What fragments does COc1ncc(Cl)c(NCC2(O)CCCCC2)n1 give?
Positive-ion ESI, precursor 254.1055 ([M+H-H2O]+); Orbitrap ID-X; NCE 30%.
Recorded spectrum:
mzs: [160.027, 254.106, 95.085, 57.070, 67.054, 172.027, 81.070, 236.059, 143.000]
intensities: [100, 28, 27, 7, 6, 5, 4, 4, 3]
